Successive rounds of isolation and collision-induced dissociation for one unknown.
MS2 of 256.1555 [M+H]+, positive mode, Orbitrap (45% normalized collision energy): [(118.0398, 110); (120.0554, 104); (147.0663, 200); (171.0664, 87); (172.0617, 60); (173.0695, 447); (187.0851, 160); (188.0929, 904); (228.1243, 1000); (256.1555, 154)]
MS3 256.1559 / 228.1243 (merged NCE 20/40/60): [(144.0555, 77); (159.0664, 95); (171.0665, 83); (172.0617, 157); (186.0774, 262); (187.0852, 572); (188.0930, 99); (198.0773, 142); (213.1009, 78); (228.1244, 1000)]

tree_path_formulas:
C14H18N5+, minus C2H4 gives C12H14N5+
- Molecular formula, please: C14H17N5
- Structure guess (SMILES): c1(C)nn(C)c2nc(NCC3CCC3)c(C#N)cc12
